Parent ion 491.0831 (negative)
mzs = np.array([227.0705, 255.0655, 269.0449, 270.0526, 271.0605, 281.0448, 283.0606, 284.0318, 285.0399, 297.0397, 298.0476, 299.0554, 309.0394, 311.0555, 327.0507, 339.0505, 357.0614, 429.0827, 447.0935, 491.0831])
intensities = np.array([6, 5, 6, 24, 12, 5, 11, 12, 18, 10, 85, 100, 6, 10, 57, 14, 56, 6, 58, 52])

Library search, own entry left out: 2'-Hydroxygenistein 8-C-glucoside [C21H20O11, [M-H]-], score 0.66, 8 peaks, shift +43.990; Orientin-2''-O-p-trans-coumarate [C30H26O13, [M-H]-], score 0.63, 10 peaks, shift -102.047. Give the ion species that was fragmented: [M-H]-. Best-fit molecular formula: C22H20O13. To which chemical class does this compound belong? Anthracenes. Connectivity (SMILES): Cc1c(C(=O)O)c(O)cc2c1C(=O)c1c(O)c(C3OC(CO)C(O)C(O)C3O)c(O)c(O)c1C2=O. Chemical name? Carminic acid. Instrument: Orbitrap ID-X. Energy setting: merged NCE 20/30/45/60.
